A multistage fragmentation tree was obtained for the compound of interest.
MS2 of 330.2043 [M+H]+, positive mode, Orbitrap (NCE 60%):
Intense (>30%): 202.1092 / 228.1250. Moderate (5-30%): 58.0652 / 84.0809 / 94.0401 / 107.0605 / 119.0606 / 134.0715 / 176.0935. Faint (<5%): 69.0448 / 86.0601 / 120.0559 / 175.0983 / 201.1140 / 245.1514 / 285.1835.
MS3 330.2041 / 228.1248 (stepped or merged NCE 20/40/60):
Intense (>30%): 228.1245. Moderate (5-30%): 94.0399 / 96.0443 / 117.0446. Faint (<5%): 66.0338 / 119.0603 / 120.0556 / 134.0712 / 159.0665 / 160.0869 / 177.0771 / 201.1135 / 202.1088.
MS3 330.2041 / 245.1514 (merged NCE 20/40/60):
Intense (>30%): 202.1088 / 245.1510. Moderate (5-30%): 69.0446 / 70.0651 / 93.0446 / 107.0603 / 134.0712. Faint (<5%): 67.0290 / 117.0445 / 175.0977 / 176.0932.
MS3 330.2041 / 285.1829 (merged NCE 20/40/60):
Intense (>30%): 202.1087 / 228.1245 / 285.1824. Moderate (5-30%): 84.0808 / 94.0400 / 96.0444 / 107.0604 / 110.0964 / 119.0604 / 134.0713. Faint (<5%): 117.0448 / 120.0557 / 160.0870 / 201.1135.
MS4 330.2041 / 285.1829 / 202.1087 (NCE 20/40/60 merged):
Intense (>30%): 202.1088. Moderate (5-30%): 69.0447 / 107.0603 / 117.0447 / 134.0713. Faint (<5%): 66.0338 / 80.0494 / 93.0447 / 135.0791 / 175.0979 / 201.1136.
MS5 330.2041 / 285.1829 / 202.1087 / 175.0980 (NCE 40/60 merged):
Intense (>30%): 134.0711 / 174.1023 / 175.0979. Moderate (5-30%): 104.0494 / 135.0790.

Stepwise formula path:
C16H24N7O+, minus C4H10N2O gives C12H14N5+
C16H24N7O+, minus C4H7NO gives C12H17N6+
C16H24N7O+, minus CH3NO gives C15H21N6+, minus C5H9N gives C10H12N5+, minus CHN gives C9H11N4+
Q: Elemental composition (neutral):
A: C16H23N7O
Q: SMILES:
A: Cc1cc(-n2cccn2)nc(N2CCN(C(C)(C)C(N)=O)CC2)n1
